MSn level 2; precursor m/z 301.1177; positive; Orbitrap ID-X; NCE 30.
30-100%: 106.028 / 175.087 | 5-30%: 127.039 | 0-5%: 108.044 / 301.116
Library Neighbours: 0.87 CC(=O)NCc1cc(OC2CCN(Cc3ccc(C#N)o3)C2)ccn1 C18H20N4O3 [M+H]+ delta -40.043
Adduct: [M+H]+
Candidate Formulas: C16H16N2O4 (-1.9 ppm), C17H17FN2S (+2.6 ppm), C7H15F3N8S (+3.9 ppm); 20 CHNOPSFCl formulas within 5 ppm
Formula: C16H16N2O4
Fragments: 175.087 C10H11N2O+; 127.039 C6H7O3+; 106.028 C6H4NO+
Smiles: Cc1cc(OC2CCN(C(=O)c3cccnc3)C2)cc(=O)o1
